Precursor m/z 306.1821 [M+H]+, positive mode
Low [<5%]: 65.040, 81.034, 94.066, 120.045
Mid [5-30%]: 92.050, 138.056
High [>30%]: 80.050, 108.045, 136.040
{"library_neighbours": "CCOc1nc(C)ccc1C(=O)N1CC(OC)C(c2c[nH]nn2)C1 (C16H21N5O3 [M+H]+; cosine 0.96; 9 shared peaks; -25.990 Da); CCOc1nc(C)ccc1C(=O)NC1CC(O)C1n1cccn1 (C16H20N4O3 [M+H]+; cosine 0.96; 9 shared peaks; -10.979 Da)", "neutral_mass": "305.1739", "candidate_formulas": "C9H23N9OS (+0.6 ppm), C16H23N3O3 (+2.9 ppm), C14H25F2N3S (+3.6 ppm), C11H23F4N3O2 (+7.2 ppm), C16H26ClF2N (+8.6 ppm); 16 CHNOPSFCl formulas within 10 ppm", "formula": "C16H23N3O3", "rdbe": "7", "smiles": "Cc1ccc(C(=O)N2CC3OCCN(C)C3C2)c(OCC)n1", "instrument": "Bruker timsTOF Pro 2", "collision_energy": "60 eV", "ccs": "179.3"}
